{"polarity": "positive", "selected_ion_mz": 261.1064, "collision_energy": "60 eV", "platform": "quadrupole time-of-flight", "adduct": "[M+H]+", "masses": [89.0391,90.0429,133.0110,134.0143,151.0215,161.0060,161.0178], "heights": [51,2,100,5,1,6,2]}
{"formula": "C14H16N2OS", "groups": "amide, primary amine, benzene ring, piperidine, thiophene", "smiles": "NC1CCN(C(=O)c2ccc3sccc3c2)CC1"}
